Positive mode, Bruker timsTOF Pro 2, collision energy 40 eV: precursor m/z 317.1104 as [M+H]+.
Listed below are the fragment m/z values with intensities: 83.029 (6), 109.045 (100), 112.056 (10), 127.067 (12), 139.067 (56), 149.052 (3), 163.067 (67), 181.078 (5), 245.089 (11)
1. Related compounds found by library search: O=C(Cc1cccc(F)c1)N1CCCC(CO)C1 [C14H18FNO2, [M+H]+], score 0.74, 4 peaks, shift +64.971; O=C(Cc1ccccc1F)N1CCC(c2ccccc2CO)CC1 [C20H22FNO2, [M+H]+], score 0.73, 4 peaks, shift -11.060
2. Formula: C17H14F2N2O2
3. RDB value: 11
4. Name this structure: 8-fluoro-5-[2-(3-fluorophenyl)acetyl]-2,3,4,5-tetrahydro-1H-1,5-benzodiazepin-2-one
5. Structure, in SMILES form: O=C1CCN(C(=O)Cc2cccc(F)c2)c2ccc(F)cc2N1
